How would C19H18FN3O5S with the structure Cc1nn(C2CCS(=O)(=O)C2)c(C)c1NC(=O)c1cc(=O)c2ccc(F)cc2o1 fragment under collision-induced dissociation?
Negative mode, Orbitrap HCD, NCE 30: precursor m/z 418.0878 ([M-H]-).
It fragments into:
136.0510:999[C6H6N3O-] 163.0194:621 300.0783:297
